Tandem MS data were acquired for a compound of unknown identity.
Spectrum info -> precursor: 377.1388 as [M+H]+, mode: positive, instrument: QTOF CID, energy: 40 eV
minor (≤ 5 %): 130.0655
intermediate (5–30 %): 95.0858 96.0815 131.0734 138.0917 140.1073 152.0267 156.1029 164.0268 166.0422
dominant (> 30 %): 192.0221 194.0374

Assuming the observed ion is [M+H]+, M is 377.1388 - 1.0073 = 376.1315 Da.
Of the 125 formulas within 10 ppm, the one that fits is C18H21ClN4O3 (+3.5 ppm, RDBE 10).
Explained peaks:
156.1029 C8H14NO2+, loss of C10H8ClN3O
140.1073 C8H14NO+, loss of C10H8ClN3O2
138.0917 C8H12NO+, loss of C10H10ClN3O2
131.0734 C9H9N+, loss of C9H13ClN3O3
130.0655 C9H8N+, loss of C9H14ClN3O3
96.0815 C6H10N+, loss of C12H12ClN3O3
95.0858 C7H11+, loss of C11H11ClN4O3
Which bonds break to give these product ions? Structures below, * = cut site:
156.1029 *N1CCCC(CCC(=O)O)C1
96.0815 *CC1CCCN(*)C1
The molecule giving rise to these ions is Cc1c(C(=O)N2CCCC(CCC(=O)O)C2)nnn1-c1ccccc1Cl (C18H21ClN4O3).
Other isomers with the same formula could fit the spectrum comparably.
